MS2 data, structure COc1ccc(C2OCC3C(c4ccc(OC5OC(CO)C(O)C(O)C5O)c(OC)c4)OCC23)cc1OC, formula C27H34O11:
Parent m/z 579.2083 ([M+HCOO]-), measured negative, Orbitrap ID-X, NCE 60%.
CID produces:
mz|abundance|assignment
44.998|1.00|CHO2-
121.030|0.31|C7H5O2-
356.127|0.27|C20H20O6-
